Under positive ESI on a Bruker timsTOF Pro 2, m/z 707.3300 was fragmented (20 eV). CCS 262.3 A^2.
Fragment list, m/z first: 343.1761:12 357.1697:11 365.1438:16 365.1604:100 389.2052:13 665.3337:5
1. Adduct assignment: [2M+Na]+
2. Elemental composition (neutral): C18H22N4O3
3. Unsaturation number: 10
